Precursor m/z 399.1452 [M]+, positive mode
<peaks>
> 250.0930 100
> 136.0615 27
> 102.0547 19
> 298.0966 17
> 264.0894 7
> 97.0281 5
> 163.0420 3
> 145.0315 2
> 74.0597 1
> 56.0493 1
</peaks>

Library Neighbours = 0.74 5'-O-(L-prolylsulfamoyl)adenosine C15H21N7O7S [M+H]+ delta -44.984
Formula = C15H23N6O5S+
Fragments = 298.0966 C11H16N5O3S+, 264.0894 C10H18NO5S+, 250.0930 C10H12N5O3+, 136.0615 C5H6N5+, 102.0547 C4H8NO2+
Np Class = Carbohydrates; Nucleosides
Smiles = C[S+](CCC(N)C(=O)O)CC1OC(n2cnc3c(N)ncnc32)C(O)C1O
Name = S-adenosyl-L-methionine
Reported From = Homo sapiens, Arabidopsis thaliana
Instrument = Orbitrap ID-X
Collision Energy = NCE 20
